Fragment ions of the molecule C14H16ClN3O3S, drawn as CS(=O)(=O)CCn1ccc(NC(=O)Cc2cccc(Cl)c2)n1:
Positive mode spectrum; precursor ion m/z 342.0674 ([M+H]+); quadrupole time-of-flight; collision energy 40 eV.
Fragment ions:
[125.0157]=1.000 "C7H6Cl+"
[83.0482]=0.296
[84.0560]=0.224 "C3H6N3+"
[107.0165]=0.168 "C3H7O2S+"
[190.0647]=0.150 "C6H12N3O2S+"
[110.0716]=0.097 "C5H8N3+"
[324.0571]=0.066 "C14H15ClN3O2S+"
Collision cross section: 179.5
